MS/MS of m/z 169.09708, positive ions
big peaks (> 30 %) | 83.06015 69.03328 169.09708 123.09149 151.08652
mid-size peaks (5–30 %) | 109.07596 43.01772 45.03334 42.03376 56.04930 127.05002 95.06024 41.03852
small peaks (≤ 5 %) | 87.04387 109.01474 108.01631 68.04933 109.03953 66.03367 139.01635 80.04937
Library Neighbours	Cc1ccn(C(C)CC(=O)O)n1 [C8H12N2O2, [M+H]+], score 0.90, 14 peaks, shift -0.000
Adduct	[M+H]+
Neutral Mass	168.0899
Formula	C8H12N2O2
Fragments	151.08652 C8H11N2O+; 123.09149 C7H11N2+; 109.07596 C6H9N2+; 83.06015 C4H7N2+; 69.03328 C4H5O+
Neutral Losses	H2O (water) to 151.08652; CH2O2 (formic acid (or H2O + CO)) to 123.09149
Smiles	Cc1ccn(CC(C)C(=O)O)n1
Instrument	Orbitrap ID-X, MSn scans merged into one pseudo-MS2
Collision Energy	NCE 20/30/40/60 merged
